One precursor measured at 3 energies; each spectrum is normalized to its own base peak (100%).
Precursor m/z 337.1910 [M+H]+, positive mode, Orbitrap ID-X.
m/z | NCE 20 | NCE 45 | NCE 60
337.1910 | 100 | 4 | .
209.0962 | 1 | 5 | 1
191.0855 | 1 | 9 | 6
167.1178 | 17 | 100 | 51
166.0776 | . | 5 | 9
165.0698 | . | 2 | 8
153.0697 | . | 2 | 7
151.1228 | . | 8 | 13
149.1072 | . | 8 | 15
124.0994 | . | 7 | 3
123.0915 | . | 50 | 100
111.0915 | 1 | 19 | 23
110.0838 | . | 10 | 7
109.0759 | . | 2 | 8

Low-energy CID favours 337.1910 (C21H25N2O2+), whereas high-energy CID favours 123.0915 (C7H11N2+).
1. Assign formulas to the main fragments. 167.1178 C9H15N2O+; 151.1228 C9H15N2+; 149.1072 C9H13N2+; 123.0915 C7H11N2+; 111.0915 C6H11N2+; 110.0838 C6H10N2+
2. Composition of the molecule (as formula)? C21H24N2O2
3. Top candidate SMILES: Cc1nn(CC(O)COc2ccc(-c3ccccc3)cc2)c(C)c1C
